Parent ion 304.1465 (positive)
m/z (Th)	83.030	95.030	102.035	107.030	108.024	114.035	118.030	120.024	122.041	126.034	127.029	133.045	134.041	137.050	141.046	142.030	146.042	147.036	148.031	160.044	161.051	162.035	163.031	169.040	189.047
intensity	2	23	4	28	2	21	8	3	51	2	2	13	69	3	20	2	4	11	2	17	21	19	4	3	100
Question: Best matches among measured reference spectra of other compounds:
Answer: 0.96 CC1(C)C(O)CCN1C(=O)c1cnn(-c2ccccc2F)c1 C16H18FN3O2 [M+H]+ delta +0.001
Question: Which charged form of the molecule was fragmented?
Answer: [M+H]+
Question: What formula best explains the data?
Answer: C16H18FN3O2
Question: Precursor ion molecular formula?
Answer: C16H19FN3O2+
Question: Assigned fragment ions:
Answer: 189.047 C10H6FN2O+; 161.051 C9H6FN2+; 160.044 C9H5FN2+; 146.042 C9H5FN+; 95.030 C6H4F+
Question: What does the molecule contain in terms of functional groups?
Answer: amide; alcohol; benzene ring; piperidine; pyrazole; aryl fluoride
Question: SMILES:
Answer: CC1CC(O)CCN1C(=O)c1cnn(-c2ccccc2F)c1
Question: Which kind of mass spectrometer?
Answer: Bruker timsTOF Pro 2
Question: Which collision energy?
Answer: 60 eV
Question: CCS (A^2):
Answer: 172.2
